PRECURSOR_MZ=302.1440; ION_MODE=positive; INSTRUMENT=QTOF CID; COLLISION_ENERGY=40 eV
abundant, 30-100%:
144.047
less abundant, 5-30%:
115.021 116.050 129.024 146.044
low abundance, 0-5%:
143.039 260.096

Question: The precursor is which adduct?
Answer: [M+H]+
Question: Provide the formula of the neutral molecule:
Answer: C15H19N5S
Question: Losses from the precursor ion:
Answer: C3H6 (propene) to 260.096
Question: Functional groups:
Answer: nitrile, thioether, benzene ring
Question: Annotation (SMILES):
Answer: CC(C)n1c(SCc2ccccc2C#N)nnc1N(C)C
